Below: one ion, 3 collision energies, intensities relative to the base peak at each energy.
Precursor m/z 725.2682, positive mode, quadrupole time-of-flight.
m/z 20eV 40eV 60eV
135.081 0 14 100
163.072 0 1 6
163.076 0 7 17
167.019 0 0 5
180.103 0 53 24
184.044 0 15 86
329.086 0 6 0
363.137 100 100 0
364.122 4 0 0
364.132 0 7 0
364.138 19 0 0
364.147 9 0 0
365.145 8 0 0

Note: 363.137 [C18H23N2O4S+] is the top peak at low CE, replaced by 135.081 [C9H11O+] once the energy is high.
{"adduct": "[2M+H]+", "formula": "C18H22N2O4S", "smiles": "c1(OC)cc(CC(=O)NC(C)c2cccc(S(N)(=O)=O)c2)ccc1C", "name": "2-(3-methoxy-4-methylphenyl)-N-[1-(3-sulfamoylphenyl)ethyl]acetamide"}
